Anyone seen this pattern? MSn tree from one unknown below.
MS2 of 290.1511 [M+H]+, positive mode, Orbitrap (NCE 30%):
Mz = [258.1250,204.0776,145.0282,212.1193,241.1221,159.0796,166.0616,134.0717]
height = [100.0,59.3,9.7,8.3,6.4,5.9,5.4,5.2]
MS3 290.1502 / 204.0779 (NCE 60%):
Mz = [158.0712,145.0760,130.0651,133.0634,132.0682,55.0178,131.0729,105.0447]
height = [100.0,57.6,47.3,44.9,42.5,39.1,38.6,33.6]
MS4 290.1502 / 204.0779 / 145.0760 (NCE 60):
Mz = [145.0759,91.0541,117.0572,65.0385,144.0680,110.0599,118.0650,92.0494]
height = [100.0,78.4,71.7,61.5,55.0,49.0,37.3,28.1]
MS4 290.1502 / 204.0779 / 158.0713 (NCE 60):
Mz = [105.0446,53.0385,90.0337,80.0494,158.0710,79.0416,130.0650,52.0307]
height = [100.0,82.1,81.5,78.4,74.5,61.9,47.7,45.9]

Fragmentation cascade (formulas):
C15H20N3O3+, minus C5H10O gives C10H10N3O2+, minus CHNO2 gives C9H9N2+
C15H20N3O3+, minus C5H10O gives C10H10N3O2+, minus CH2O2 gives C9H8N3+
FORMULA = C15H19N3O3
SMILES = C1(OC)C2CC3CN(c4ncc(C)cc4[N+](=O)[O-])C1C3C2
